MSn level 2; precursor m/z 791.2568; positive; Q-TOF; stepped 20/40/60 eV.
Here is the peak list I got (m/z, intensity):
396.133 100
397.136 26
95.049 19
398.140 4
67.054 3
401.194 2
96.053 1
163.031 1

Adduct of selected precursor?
[2M+H]+
What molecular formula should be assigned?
C19H17F4N3O2
Elucidated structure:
CC(C)C#CC(=O)N1CCC(c2nc(-c3cccc(F)c3)no2)(C(F)(F)F)C1
